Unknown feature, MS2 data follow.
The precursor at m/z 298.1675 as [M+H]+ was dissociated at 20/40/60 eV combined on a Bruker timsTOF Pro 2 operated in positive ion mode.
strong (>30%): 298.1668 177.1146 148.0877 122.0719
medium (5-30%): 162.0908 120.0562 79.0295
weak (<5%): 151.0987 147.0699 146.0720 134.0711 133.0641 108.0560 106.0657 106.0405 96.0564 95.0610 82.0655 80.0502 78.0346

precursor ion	C16H20N5O+
formula	C16H19N5O
rdbe	10
smiles	C1CN(CC(=O)Nc2ccccc2)CCN1c1ncccn1
